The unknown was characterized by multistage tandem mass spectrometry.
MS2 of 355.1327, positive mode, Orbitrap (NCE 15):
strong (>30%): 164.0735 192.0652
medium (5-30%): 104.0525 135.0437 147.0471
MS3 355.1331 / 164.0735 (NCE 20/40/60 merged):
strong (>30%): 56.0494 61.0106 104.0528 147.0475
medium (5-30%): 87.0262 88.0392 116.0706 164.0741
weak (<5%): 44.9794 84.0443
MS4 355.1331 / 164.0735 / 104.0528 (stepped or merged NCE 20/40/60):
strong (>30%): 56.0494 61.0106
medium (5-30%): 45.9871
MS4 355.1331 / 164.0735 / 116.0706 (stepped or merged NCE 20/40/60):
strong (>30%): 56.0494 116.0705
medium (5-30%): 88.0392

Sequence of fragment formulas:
C16H23N2O5S+, minus C10H9NO3 gives C6H14NO2S+, minus C2H4O2 gives C4H10NS+
C16H23N2O5S+, minus C10H9NO3 gives C6H14NO2S+, minus CH4S gives C5H10NO2+
1. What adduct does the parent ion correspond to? [M+H]+
2. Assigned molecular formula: C16H22N2O5S
3. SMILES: COC(=O)C(CCSC)NC(=O)CNC(=O)c1ccc(OC)cc1
4. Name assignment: methyl N-((4-methoxyphenyl)carbonyl)glycylmethioninate
